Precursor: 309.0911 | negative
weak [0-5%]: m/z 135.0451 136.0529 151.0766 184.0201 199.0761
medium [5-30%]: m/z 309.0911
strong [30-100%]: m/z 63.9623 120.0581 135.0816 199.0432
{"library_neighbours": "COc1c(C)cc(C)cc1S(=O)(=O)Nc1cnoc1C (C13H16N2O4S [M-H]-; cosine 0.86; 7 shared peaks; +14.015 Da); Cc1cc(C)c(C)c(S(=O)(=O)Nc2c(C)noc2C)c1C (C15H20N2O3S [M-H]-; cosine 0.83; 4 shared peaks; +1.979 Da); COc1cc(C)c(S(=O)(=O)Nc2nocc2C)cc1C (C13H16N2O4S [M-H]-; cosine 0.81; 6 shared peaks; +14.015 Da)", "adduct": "[M-H]-", "neutral_mass": "310.0987", "formula": "C14H18N2O4S", "fragments": "199.0432 C9H11O3S-; 135.0816 C9H11O-; 120.0581 C8H8O-; 63.9623 O2S-", "smiles": "COc1c(C)cc(C)cc1S(=O)(=O)Nc1c(C)noc1C", "instrument": "Orbitrap ID-X, MSn scans merged into one pseudo-MS2", "collision_energy": "NCE 15/20/40/60 merged"}
